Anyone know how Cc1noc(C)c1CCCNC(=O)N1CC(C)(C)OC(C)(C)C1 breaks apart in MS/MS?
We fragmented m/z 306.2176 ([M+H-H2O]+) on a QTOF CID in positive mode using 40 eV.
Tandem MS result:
tall: 126.128 [C8H16N+]
medium: 70.065 [C4H8N+]	109.102 [C8H13+]	96.080 [C6H10N+]	111.104 [C7H13N+]	82.065 [C5H8N+]
short: 84.081 [C5H10N+]	81.070 [C6H9+]	67.054 [C5H7+]	83.085 [C6H11+]	181.097 [C9H13N2O2+]	69.069 [C5H9+]	71.073 [C4H9N+]	124.113 [C8H14N+]
Collision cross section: 168.1
